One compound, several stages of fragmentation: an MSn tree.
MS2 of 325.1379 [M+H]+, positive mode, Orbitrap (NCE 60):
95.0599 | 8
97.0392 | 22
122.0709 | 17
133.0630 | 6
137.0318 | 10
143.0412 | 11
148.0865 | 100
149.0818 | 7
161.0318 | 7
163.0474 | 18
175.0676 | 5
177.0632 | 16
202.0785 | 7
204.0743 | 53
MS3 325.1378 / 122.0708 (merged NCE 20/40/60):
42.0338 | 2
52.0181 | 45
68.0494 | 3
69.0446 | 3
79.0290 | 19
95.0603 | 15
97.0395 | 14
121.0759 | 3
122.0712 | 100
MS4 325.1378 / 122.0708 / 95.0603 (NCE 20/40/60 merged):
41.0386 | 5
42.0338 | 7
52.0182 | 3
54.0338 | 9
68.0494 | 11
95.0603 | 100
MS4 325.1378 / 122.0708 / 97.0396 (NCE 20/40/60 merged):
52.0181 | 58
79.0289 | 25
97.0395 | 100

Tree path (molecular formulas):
C14H16F3N6+, minus C8H8F3N3 gives C6H8N3+, minus CHN gives C5H7N2+
{"formula": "C14H15F3N6", "smiles": "Cc1nc(N2CCN(c3cnccn3)CC2)cc(C(F)(F)F)n1"}
